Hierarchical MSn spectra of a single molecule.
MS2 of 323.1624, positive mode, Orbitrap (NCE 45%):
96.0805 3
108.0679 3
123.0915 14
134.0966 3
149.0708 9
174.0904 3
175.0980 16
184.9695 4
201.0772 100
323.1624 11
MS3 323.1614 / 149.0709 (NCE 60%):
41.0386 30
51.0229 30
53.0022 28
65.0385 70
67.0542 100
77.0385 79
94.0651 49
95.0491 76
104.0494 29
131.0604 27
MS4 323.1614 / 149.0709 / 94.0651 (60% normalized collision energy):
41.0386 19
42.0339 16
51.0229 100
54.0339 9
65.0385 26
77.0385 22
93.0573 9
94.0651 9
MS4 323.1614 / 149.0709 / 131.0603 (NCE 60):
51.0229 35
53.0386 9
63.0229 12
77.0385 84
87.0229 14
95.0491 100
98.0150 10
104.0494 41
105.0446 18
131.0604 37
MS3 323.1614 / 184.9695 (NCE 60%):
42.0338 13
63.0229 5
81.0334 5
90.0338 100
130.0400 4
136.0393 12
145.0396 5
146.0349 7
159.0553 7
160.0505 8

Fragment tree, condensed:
C17H19N6O+, minus C9H10N4 gives C8H9N2O+, minus C2HNO gives C6H8N+
C17H19N6O+, minus C9H10N4 gives C8H9N2O+, minus H2O gives C8H7N2+
Adduct:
[M+H]+
Suggest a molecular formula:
C17H18N6O
What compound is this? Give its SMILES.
CC(C)c1ncncc1C(=O)Nc1cccc(-c2nncn2C)c1
